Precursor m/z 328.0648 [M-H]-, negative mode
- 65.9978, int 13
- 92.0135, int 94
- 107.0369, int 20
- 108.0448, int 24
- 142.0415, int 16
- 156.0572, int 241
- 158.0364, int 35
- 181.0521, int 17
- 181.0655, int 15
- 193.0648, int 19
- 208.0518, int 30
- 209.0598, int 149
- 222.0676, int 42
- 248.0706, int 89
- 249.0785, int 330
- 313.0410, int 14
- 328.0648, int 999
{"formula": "C17H15NO4S", "fragments": "156.0572 C11H8O-", "rdbe": "11", "smiles": "c12ccc(OC)cc1ccc(S(=O)(=O)Nc1cccc(O)c1)c2", "instrument": "Orbitrap ID-X", "collision_energy": "NCE 20/45/60 merged"}
